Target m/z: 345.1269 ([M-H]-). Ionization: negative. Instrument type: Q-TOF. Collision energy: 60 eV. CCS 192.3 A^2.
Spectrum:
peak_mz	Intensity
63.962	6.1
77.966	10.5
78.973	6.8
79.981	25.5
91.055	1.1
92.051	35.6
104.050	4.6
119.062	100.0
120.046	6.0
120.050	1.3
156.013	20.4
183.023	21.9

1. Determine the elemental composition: C18H22N2O3S
2. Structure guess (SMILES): CC(C)Cc1ccccc1C(=O)NCc1ccc(S(N)(=O)=O)cc1
